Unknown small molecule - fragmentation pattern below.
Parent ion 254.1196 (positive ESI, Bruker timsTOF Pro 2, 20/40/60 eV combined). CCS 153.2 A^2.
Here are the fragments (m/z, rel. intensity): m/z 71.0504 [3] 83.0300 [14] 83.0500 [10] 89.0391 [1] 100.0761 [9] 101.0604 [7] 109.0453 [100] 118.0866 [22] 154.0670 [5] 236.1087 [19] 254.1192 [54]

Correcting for [M+H]+, the parent compound comes out at 254.1196 - 1.0073 = 253.1123 Da.
15 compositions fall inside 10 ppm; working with C13H16FNO3 (+3.6 ppm; RDBE 6).
Explaining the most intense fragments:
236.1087 C13H15FNO2+, loss of water (H2O)
118.0866 C5H12NO2+, loss of C8H5FO
109.0453 C7H6F+, loss of C6H11NO3; fluorobenzyl
100.0761 C5H10NO+, loss of C8H7FO2
83.0500 C5H7O+, loss of C8H10FNO2
The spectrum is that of 2-(3-fluorophenyl)-N-[3-(hydroxymethyl)oxolan-3-yl]acetamide, C13H16FNO3, SMILES O=C(Cc1cccc(F)c1)NC1(CO)CCOC1.
